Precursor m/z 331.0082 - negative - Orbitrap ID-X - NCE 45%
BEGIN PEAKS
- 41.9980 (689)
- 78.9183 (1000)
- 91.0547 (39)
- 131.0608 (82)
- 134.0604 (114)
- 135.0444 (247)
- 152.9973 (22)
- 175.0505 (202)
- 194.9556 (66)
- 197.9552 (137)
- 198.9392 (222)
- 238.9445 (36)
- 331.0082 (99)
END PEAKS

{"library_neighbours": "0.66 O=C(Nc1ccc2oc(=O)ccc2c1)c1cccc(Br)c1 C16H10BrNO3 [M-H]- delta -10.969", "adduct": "[M-H]-", "neutral_mass": "332.0160", "formula": "C15H13BrN2O2", "rdbe": "10", "smiles": "Cc1cccc(C(=O)NNC(=O)c2cccc(Br)c2)c1", "name": "N'-(3-bromobenzoyl)-3-methylbenzohydrazide"}
